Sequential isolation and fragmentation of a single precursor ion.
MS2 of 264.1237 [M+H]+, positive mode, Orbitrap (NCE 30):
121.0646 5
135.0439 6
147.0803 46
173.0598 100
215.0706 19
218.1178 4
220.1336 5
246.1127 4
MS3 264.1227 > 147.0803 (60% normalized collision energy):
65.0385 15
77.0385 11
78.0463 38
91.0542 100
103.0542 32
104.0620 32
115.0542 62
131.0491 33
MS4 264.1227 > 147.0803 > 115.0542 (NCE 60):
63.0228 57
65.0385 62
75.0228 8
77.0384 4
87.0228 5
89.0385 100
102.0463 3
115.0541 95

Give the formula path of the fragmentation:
C14H18NO4+ -(C4H7NO3)-> C10H11O+ -(CH4O)-> C9H7+
formula: C14H17NO4
smiles: COc1ccc(C2C(C(=O)O)CCC(=O)N2C)cc1
